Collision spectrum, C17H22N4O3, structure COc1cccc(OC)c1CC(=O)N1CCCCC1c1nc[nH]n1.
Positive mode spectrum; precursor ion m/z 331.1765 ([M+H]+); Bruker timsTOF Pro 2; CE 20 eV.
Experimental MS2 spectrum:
84.0817 / 5% C5H10N+
151.0768 / 19% C9H11O2+
153.1145 / 100% C7H13N4+
331.1776 / 20% C17H23N4O3+
CCS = 174.1
